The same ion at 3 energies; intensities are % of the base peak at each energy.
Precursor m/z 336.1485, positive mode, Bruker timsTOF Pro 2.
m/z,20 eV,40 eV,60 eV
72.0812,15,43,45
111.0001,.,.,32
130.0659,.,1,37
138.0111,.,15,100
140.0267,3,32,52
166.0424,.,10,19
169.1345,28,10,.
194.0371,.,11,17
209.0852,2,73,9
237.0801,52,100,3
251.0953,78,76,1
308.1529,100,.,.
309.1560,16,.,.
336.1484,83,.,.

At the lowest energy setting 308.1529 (C16H23ClN3O+) is the base peak; at the highest, 138.0111 (C7H5ClN+) is.
Precursor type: [M+H]+. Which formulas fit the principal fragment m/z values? 308.1529 C16H23ClN3O+, 251.0953 C13H16ClN2O+, 237.0801 C12H14ClN2O+, 209.0852 C11H14ClN2+, 194.0371 C10H9ClNO+, 169.1345 C9H17N2O+, 166.0424 C9H9ClN+, 140.0267 C7H7ClN+. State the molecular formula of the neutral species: C17H22ClN3O2. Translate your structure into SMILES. CCN1CCCN(C2CCN(c3ccccc3Cl)C2=O)CC1=O.
